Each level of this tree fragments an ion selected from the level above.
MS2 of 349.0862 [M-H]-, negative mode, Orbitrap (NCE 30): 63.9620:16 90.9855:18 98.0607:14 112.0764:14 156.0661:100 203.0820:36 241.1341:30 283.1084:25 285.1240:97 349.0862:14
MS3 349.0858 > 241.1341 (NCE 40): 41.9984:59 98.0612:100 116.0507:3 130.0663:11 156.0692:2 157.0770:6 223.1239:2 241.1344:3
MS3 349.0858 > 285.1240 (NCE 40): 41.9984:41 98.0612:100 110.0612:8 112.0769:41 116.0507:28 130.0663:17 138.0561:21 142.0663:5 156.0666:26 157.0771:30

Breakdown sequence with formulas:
C16H17N2O5S- -(CO4S)-> C15H17N2O-
C16H17N2O5S- -(O2S)-> C16H17N2O3-
Elemental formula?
C16H18N2O5S
2D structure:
O=C(NC(Cc1c[nH]c2ccccc12)C(=O)O)C1CCS(=O)(=O)C1
